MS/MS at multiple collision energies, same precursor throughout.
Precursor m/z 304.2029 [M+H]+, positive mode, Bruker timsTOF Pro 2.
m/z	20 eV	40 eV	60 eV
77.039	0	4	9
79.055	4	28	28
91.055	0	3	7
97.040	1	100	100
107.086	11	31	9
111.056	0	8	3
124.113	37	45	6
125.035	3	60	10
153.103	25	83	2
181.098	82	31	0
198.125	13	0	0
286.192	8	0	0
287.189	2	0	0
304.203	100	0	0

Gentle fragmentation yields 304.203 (C17H26N3O2+) as the main ion, while stronger fragmentation makes 97.040 (C4H5N2O+) the main ion.
Question: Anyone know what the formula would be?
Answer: C17H25N3O2
Question: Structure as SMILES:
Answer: n1(CC(C)C)[nH]c(CC(=O)NC2C3C4CCC(C4)C23)cc1=O
